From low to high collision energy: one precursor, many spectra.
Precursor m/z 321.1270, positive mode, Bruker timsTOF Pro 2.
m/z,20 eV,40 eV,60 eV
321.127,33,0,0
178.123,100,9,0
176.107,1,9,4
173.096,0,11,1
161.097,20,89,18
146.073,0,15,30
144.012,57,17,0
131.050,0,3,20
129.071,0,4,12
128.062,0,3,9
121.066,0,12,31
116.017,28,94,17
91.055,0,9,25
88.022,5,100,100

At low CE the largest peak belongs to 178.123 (C11H16NO+); by high CE, 88.022 (C3H6NS+) is largest.
Q: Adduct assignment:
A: [M+H]+
Q: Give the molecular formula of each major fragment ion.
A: 178.123 C11H16NO+, 173.096 C12H13O+, 161.097 C11H13O+, 146.073 C10H10O+, 144.012 C5H6NO2S+, 131.050 C9H7O+, 129.071 C10H9+, 121.066 C8H9O+
Q: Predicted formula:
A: C16H20N2O3S
Q: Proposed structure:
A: COc1cccc(C2CCCN2C(=O)CN2CSCC2=O)c1
